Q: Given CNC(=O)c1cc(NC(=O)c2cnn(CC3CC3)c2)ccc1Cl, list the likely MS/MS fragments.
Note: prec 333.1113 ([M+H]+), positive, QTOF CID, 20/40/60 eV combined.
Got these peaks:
ProductMz: 95.025 99.000 126.011 128.027 149.071 154.006 154.990 220.028 248.023 279.065 302.070 333.113
relative abundance: 47 2 6 2 18 5 2 8 100 40 60 9
assignment: [C4H3N2O+] - [C6H5ClN+] [C6H7ClN+] [C8H9N2O+] [C7H5ClNO+] - [C10H7ClN3O+] [C11H7ClN3O2+] [C12H12ClN4O2+] [C15H13ClN3O2+] [C16H18ClN4O2+]
